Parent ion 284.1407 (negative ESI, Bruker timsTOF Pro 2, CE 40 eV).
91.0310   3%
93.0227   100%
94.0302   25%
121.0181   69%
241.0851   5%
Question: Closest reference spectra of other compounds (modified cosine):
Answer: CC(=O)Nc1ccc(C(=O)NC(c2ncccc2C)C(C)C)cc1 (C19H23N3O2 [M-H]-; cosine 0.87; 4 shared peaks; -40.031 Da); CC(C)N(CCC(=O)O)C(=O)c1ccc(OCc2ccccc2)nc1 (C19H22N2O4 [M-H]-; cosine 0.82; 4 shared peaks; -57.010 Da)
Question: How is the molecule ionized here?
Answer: [M-H]-
Question: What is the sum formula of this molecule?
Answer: C16H19N3O2
Question: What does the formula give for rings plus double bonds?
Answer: 9
Question: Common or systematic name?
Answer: 6-hydroxy-N-[2-methyl-1-(3-methylpyridin-2-yl)propyl]pyridine-3-carboxamide
Question: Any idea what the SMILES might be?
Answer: Cc1cccnc1C(NC(=O)c1ccc(O)nc1)C(C)C
